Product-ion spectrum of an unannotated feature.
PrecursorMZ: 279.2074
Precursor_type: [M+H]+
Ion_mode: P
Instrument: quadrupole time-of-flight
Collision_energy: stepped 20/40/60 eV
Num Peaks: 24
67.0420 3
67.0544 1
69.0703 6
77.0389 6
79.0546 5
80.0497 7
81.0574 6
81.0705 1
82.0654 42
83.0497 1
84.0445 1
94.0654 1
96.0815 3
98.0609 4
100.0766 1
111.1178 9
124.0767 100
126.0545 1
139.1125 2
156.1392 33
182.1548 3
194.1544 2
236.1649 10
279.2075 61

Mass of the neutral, [M+H]+ basis: 279.2074 - 1.0073 = 278.2001 Da
10 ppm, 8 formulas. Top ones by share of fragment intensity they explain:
C9H26N8S 0.0 ppm, 49%
C13H27FN2O3 -1.6 ppm, 24%
C16H26N2O2 +2.5 ppm, 100%
C11H27ClN6 +5.6 ppm, 24%
C9H23FN8O +8.0 ppm, 52%
Fragment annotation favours C16H26N2O2, with a +2.5 ppm error and RDBE of 5.
Working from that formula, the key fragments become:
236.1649 C14H22NO2+, loss of C2H5N
156.1392 C9H18NO+, loss of C7H9NO
124.0767 C7H10NO+, loss of C9H17NO
111.1178 C8H15+, loss of C8H12N2O2
82.0654 C5H8N+, loss of C11H19NO2
81.0574 C5H7N+, loss of C11H20NO2
80.0497 C5H6N+, loss of C11H21NO2
77.0389 C6H5+, loss of C10H22N2O2
69.0703 C5H9+, loss of C11H18N2O2
Candidate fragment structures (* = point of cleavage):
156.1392 *NC(=O)C1CCC(CC)CC1
124.0767 *C(C)c1c(C)noc1C
111.1178 *C1CCC(CC)CC1
Identified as (1s,4r)-N-[1-(3,5-dimethyl-1,2-oxazol-4-yl)ethyl]-4-ethylcyclohexane-1-carboxamide (C16H26N2O2); SMILES: CCC1CCC(C(=O)NC(C)c2c(C)noc2C)CC1
